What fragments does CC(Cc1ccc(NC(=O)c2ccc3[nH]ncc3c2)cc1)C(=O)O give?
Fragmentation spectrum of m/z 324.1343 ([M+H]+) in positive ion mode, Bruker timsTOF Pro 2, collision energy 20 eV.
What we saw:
strong (>30%): 250.0974 [C15H12N3O+]
medium (5-30%): 145.0385 [C8H5N2O+] 278.1273 [C17H16N3O+] 306.1226 [C18H16N3O2+] 324.1327 [C18H18N3O3+]
weak (<5%): 119.0595 [C7H7N2+] 134.0950 [C9H12N+] 144.0570
Ion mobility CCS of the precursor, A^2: 176.8
